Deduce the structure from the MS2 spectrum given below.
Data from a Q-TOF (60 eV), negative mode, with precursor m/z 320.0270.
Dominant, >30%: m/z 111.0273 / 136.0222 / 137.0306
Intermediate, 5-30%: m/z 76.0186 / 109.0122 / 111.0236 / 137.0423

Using [M-H]-, the arithmetic 320.0270 + 1.0073 gives 321.0343 Da for M.
Taking C14H12ClN3O2S from the 80 candidates at 10 ppm (+1.2 ppm error, RDBE 10).
Key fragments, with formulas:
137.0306 C7H7NS-, loss of C7H4ClN2O2
136.0222 C7H6NS-, loss of C7H5ClN2O2
76.0186 C5H2N-, loss of C9H9ClN2O2S
Possible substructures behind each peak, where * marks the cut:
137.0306 *Nc1sc2c(c1*)CCC2
136.0222 *Nc1sc2c(c1*)CCC2
76.0186 *c1ccnc(*)c1
Identified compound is N-{3-carbamoyl-4H,5H,6H-cyclopenta[b]thiophen-2-yl}-4-chloropyridine-2-carboxamide; C14H12ClN3O2S; c1(Cl)ccnc(C(=O)Nc2sc3c(c2C(N)=O)CCC3)c1
